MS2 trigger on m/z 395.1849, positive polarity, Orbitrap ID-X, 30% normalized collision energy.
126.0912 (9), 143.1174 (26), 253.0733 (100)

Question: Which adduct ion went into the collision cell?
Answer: [M+H]+
Question: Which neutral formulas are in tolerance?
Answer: C19H27ClN4O3 (+1.2 ppm), C17H29ClF2N4S (+1.7 ppm), C21H27FO6 (-3.9 ppm), C17H23F5N4O (-4.0 ppm); 51 CHNOPSFCl formulas within 5 ppm
Question: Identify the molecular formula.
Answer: C19H27ClN4O3
Question: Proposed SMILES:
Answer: COc1ccc(Cl)cc1N1CCC(NC(=O)N2CCC(CC(N)=O)CC2)C1
